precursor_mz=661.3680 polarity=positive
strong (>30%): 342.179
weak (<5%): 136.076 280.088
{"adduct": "[2M+Na]+", "formula": "C17H25N3O3", "smiles": "c1ccc(C(=O)N2CCC3OCCN(C(C)=O)C3C2)n1C(C)C", "instrument": "Bruker timsTOF Pro 2", "collision_energy": "60 eV", "ccs": "241.8"}
